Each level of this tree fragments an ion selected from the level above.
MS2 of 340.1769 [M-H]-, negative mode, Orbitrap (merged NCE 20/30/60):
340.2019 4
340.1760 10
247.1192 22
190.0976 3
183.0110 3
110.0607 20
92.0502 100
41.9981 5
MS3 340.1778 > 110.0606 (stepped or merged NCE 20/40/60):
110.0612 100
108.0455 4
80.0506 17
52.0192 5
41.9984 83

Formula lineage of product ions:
C18H22N5O2- -(C12H14N4O)-> C6H8NO-
formula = C18H23N5O2
smiles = CN(C(=O)C1CCCN(C(=O)Nc2ccccc2)C1)c1cnn(C)c1
